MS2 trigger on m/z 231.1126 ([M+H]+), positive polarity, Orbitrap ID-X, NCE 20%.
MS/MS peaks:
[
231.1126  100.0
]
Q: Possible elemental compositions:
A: C13H14N2O2 (-0.9 ppm), C10H18ClF3 (+1.8 ppm), C6H14N8S (-3.9 ppm); 7 CHNOPSFCl formulas within 5 ppm
Q: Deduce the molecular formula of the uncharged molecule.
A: C13H14N2O2
